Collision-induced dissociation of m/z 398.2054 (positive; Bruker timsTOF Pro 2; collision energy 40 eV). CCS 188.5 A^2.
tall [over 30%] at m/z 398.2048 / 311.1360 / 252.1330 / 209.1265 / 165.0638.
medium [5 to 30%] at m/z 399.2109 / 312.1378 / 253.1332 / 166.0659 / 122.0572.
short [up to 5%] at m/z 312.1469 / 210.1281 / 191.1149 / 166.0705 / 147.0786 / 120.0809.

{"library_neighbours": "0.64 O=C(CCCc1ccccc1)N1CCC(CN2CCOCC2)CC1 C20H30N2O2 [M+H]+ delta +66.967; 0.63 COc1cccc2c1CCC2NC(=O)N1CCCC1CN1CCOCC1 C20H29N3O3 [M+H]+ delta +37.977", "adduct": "[M+Na]+", "formula": "C20H29N3O4", "smiles": "Cc1ccc2c(c1C)OCC2NC(=O)N1CCCC(O)(CC(=O)N(C)C)C1"}
